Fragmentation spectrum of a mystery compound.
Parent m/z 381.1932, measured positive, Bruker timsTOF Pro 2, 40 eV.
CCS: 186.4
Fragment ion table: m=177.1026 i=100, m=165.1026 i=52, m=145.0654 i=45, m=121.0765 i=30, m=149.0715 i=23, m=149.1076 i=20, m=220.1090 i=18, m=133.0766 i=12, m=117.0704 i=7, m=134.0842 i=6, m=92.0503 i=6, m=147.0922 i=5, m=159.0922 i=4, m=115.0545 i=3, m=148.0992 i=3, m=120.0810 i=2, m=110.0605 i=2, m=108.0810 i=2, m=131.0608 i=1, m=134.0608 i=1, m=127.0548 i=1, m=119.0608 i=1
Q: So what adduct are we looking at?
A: [M+H]+
Q: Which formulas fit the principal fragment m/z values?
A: 177.1026 C10H13N2O+; 165.1026 C9H13N2O+; 149.0715 C8H9N2O+; 145.0654 C10H9O+; 121.0765 C7H9N2+
Q: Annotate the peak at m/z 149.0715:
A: C8H9N2O+
Q: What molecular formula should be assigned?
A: C21H24N4O3
Q: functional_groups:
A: aniline nitrogen, urea, benzene ring, pyridine, morpholine, furan
Q: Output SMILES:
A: CC(NC(=O)NCc1cccnc1N1CCOCC1)c1cc2ccccc2o1
